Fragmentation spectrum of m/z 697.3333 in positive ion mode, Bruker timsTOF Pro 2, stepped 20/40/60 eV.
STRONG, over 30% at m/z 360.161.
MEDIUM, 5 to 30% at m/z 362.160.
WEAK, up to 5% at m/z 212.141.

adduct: [2M+Na]+
formula: C18H27NO3S
fragments: 360.161 C18H27NNaO3S+; 212.141 C13H19NNa+
smiles: Cc1ccc(C)c(C2CCN(C(=O)CS(=O)(=O)C(C)C)CC2)c1
